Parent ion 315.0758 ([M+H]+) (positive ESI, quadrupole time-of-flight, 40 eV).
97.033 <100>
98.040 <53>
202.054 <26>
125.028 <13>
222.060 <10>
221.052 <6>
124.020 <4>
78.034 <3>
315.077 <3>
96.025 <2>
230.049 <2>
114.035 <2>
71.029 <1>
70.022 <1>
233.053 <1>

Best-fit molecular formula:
C14H10F4N2O2
Annotate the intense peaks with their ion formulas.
222.060 C11H8F2N2O+; 221.052 C11H7F2N2O+; 202.054 C11H7FN2O+; 125.028 C6H4FNO+; 124.020 C6H3FNO+; 98.040 C5H5FN+; 97.033 C5H4FN+
functional_groups:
amide; benzene ring; pyridine; aryl fluoride
Best-matching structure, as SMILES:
O=C(Nc1ccc(F)cc1OCC(F)F)c1ccncc1F
Q: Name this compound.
N-[2-(2,2-difluoroethoxy)-4-fluorophenyl]-3-fluoropyridine-4-carboxamide
